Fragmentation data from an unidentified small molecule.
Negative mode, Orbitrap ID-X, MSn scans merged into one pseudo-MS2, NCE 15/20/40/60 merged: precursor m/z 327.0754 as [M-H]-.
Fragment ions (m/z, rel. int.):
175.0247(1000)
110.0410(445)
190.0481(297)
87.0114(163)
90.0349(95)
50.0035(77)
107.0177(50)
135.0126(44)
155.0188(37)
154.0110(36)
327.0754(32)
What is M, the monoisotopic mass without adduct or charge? 328.0835. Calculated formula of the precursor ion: C15H11F4N2O2-. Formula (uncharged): C15H12F4N2O2. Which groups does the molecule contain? methoxy; urea; benzene ring; trifluoromethyl; aryl fluoride. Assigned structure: COc1ccc(C(F)(F)F)cc1NC(=O)Nc1ccccc1F.
